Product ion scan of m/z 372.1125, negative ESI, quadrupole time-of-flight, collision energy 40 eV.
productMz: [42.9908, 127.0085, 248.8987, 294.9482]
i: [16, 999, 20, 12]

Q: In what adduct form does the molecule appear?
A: [M-H]-
Q: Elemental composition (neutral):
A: C19H20ClN3O3
Q: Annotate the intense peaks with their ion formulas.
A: 127.0085 C5H4ClN2-
Q: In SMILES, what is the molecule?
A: O=C(O)c1cccc(CNC(=O)C2CCN(c3ccc(Cl)cn3)CC2)c1
